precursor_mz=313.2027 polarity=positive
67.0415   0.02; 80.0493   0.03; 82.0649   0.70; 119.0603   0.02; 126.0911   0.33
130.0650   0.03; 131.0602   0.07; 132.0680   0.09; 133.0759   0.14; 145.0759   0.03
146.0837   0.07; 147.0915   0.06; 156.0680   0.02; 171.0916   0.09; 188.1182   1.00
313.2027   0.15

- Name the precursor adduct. [M+H]+
- Formulas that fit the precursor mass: C10H26ClFN8 (+0.4 ppm), C18H24N4O (+1.3 ppm), C8H22F2N10O (+2.6 ppm), C16H29N2O2P (-4.0 ppm); 10 CHNOPSFCl formulas within 5 ppm
- Composition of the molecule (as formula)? C18H24N4O
- Identify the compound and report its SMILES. c1c(C)nn(-c2ccccc2NC(=O)CCC2CCNC2)c1C
- Instrument: Orbitrap ID-X
- Energy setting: NCE 20/30/60 merged
